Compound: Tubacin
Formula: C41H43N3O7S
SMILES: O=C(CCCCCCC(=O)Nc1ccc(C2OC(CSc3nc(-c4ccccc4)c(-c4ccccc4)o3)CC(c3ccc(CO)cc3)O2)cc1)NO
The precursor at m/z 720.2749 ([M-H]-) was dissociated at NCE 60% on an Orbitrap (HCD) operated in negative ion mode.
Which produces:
57.975: 0.038; 102.034: 0.034 = C7H4N-; 111.081: 0.029 = C7H11O-; 119.037: 0.028 = C7H5NO-; 120.045: 1.000 = C7H6NO-; 126.092: 0.030 = C7H12NO-; 135.056: 0.037; 147.015: 0.371 = C8H5NS-; 220.076: 0.121; 236.072: 0.038 = C15H10NO2-; 252.048: 0.207 = C15H10NOS-
